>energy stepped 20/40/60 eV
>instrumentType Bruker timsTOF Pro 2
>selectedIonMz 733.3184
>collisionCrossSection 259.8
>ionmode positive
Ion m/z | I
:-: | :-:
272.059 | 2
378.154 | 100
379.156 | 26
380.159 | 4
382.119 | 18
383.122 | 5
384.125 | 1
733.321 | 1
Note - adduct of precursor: [2M+Na]+
Neutral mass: 355.1644
Determine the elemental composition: C18H21N5O3
Major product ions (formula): 378.154 C18H21N5NaO3+
Anyone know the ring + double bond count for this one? 11
